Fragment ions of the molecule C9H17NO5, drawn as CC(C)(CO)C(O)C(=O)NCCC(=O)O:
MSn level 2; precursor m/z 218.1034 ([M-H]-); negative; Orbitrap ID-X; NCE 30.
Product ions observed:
s (over 30%) at m/z 88.040 [C3H6NO2-]	146.082 [C6H12NO3-].
m (5 to 30%) at m/z 44.014 [CH2NO-]	71.013 [C3H3O2-]	71.050 [C4H7O-]	99.045 [C5H7O2-].
w (up to 5%) at m/z 41.998 [CNO-]	59.013 [C2H3O2-]	116.071 [C5H10NO2-]	218.103 [C9H16NO5-].
